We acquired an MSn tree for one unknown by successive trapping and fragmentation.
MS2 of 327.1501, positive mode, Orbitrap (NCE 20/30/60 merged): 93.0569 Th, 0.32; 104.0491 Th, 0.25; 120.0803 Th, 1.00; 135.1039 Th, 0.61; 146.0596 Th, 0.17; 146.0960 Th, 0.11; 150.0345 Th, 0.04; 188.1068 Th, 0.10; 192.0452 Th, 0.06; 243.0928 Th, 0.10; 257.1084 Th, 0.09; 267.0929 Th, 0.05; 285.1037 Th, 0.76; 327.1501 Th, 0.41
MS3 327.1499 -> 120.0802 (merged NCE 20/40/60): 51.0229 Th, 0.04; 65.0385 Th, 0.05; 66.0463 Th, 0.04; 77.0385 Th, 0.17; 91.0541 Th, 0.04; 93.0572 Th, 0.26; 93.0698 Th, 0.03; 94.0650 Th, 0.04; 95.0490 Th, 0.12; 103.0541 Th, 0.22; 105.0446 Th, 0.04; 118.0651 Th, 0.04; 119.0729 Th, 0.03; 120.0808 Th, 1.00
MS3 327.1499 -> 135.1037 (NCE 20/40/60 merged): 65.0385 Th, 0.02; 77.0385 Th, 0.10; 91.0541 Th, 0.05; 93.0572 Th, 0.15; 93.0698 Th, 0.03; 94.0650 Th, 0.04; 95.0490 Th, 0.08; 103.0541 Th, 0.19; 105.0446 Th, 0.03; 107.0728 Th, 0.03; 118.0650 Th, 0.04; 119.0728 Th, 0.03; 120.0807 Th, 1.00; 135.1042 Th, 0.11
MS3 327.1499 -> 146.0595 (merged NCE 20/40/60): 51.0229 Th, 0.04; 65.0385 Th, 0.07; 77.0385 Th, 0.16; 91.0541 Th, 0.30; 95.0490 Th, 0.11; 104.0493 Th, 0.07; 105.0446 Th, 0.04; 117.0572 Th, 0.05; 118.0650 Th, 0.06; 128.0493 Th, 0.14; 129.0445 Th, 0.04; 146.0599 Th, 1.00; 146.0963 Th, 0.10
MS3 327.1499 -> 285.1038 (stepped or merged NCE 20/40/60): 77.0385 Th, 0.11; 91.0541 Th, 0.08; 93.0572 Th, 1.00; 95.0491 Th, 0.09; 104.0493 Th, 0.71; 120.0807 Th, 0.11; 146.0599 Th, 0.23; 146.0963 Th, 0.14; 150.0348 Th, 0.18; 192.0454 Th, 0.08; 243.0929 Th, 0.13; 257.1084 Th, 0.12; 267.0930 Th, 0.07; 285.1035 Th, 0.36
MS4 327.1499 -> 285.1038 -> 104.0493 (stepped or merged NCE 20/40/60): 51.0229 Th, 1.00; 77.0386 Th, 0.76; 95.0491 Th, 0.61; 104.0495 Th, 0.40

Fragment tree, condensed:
C19H20FN2O2+ -(C11H10FNO2)-> C8H10N+
C19H20FN2O2+ -(C10H7FNO2)-> C9H13N+
C19H20FN2O2+ -(C10H12FNO)-> C9H8NO+
C19H20FN2O2+ -(C3H6)-> C16H14FN2O2+ -(C9H8FNO2)-> C7H6N+
Adduct: [M+H]+
Formula: C19H19FN2O2
Smiles: CC(C)c1ccc(NC2CC(=O)N(c3ccc(F)cc3)C2=O)cc1
